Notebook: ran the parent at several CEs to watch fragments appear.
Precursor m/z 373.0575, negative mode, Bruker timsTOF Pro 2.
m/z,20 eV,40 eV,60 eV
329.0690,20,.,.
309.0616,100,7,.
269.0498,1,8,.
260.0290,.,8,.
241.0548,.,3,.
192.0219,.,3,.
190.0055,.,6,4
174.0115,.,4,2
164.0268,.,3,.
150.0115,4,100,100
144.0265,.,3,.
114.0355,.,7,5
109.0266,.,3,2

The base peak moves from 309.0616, C15H12ClF2N2O-, at the lowest energy to 150.0115, C8H5ClN-, at the highest.
Adduct: [M-H]-
Formula: C16H14ClF3N2O3
Smiles: O=C(Cn1ccc2ccc(Cl)cc21)N1CCC(C(=O)O)(C(F)(F)F)C1
Name: 1-[2-(6-chloro-1H-indol-1-yl)acetyl]-3-(trifluoromethyl)pyrrolidine-3-carboxylic acid
